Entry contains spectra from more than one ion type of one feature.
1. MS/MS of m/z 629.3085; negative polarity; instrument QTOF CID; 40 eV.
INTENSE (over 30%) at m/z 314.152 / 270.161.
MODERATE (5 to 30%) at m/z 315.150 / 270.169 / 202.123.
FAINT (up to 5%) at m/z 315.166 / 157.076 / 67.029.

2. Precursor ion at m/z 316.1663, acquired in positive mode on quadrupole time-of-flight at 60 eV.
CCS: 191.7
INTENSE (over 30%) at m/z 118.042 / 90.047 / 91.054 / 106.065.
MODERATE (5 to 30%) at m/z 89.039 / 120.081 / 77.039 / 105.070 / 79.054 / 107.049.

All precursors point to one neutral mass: 315.1579 from 629.3085 as [2M-H]-, 315.1590 from 316.1663 as [M+H]+.
- What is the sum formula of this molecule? C17H21N3O3
- Label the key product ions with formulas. from the [2M-H]- precursor, 314.152 C17H20N3O3-; 270.161 C16H20N3O-; 202.123 C13H16NO-
- Can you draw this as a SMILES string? CC(C)CC(NC(=O)c1ccc(Cn2ccnc2)cc1)C(=O)O
